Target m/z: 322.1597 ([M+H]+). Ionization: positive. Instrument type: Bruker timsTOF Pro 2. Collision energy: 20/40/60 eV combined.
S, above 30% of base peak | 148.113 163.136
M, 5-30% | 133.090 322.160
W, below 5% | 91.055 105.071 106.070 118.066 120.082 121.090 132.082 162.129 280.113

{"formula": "C16H23N3O2S", "name": "N-(2,5-dimethylphenyl)-1,2-dimethyl-N-(propan-2-yl)-1H-imidazole-4-sulfonamide", "smiles": "Cc1ccc(C)c(N(C(C)C)S(=O)(=O)c2cn(C)c(C)n2)c1"}
